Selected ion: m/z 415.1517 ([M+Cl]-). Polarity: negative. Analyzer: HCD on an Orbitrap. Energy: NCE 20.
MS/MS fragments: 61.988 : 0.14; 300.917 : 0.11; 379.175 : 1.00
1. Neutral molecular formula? C19H23F3N4O
2. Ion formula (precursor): C19H23ClF3N4O-
3. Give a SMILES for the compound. FC(F)(F)c1nc(NC2CCN(CC3CCCO3)CC2)c2ccccc2n1
